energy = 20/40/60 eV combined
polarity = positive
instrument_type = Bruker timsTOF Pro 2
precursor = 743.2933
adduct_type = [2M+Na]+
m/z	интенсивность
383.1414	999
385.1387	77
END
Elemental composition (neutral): C19H24N2O3S. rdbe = 9.
